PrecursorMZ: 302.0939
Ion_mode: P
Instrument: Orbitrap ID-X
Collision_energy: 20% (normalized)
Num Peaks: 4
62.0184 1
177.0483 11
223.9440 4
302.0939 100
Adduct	[M+H]+
Formula	C13H14F3N3S
Precursor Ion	C13H15F3N3S+
Smiles	C1CN(c2nsc3ccccc23)CCN1CC(F)(F)F
